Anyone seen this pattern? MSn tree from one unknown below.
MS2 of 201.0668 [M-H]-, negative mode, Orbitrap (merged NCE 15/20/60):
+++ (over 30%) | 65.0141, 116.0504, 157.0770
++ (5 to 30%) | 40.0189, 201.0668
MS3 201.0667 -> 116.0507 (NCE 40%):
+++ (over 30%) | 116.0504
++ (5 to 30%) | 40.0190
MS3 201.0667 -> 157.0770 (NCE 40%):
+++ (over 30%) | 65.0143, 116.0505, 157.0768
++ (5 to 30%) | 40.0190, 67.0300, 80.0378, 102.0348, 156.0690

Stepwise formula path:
C11H9N2O2- -(CO2)-> C10H9N2-
FORMULA: C11H10N2O2
NAME: 5-benzyl-1H-pyrazole-3-carboxylic Acid
SMILES: O=C(O)c1cc(Cc2ccccc2)[nH]n1
